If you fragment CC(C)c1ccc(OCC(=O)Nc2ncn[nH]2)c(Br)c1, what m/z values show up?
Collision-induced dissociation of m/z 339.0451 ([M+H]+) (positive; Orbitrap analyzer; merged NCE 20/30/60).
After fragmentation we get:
mz,rel. int.,ion
69.044,0.03,
83.047,0.03,
84.043,0.76,C2H4N4+
85.051,0.49,C2H5N4+
91.054,0.03,C7H7+
97.051,0.75,C3H5N4+
105.070,0.03,C8H9+
111.030,0.15,C3H3N4O+
120.093,0.03,C9H12+
125.046,0.42,C4H5N4O+
126.054,0.37,C4H6N4O+
184.960,0.09,C7H6BrO+
227.007,0.17,C10H12BrO+
296.998,0.03,C10H10BrN4O2+
321.034,0.04,C13H14BrN4O+
339.045,1.00,C13H16BrN4O2+
